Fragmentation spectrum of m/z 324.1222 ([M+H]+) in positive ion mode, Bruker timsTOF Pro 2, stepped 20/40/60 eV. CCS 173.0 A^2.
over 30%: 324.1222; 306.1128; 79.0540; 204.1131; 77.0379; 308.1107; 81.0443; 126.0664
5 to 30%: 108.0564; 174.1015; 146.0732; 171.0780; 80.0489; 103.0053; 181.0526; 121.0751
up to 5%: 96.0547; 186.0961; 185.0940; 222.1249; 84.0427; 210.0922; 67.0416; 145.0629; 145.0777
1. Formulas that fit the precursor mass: C14H18ClN5O2 (+0.1 ppm), C20H18FNS (+1.6 ppm), C19H17NO4 (-2.6 ppm); 53 CHNOPSFCl formulas within 10 ppm
2. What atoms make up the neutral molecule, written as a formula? C14H18ClN5O2
3. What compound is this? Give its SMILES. OCc1ccnc(NC2CC(Cn3cc(Cl)cn3)CC2O)n1
